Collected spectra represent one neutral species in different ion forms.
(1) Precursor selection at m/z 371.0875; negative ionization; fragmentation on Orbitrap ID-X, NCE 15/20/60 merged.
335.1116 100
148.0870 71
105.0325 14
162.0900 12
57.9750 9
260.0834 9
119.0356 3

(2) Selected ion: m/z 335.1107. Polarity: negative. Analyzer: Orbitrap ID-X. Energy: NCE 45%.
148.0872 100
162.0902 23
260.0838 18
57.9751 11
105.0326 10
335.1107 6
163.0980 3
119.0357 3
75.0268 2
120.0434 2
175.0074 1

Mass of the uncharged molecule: 336.1181 from 371.0875 as [M+Cl]-; 336.1180 from 335.1107 as [M-H]-.
Question: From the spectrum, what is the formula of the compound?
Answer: C14H20N6S2
Question: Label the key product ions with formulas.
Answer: from the [M-H]- precursor, 260.0838 C11H12N6S-
Question: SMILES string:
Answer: S(Cc1nnc2sc(-c3cc(CC(C)C)[nH]n3)nn12)C(C)C
